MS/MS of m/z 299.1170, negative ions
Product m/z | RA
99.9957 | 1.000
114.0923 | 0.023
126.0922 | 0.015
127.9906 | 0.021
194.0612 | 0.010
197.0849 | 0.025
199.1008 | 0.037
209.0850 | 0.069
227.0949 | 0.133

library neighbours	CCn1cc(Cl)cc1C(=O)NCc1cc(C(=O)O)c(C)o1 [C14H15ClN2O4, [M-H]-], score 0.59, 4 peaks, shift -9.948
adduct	[M-H]-
formula	C14H21ClN2O3
fragments	227.0949 C11H16ClN2O-, 209.0850 C11H14ClN2-, 199.1008 C10H16ClN2-, 99.9957 C4H3ClN-
smiles	CCn1cc(Cl)cc1C(=O)N(CC(=O)O)CC(C)(C)C
instrument	Bruker timsTOF Pro 2
collision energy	40 eV
ccs	173.3
